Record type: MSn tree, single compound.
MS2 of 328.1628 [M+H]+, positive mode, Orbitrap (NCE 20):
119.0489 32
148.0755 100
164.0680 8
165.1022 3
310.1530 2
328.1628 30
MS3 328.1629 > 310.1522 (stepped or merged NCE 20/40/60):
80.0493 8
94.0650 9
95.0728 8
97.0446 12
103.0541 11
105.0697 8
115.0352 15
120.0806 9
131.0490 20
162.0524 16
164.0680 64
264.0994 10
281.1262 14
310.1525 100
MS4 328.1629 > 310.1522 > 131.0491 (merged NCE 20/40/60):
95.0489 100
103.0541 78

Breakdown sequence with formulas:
C16H21F3N3O+ -(H2O)-> C16H19F3N3+
formula: C16H20F3N3O
smiles: NCCc1ccc(C(=O)NCC23CNCC2(C(F)(F)F)C3)cc1
name: rac-4-(2-aminoethyl)-N-{[(1R,5S)-5-(trifluoromethyl)-3-azabicyclo[3.1.0]hexan-1-yl]methyl}benzamide
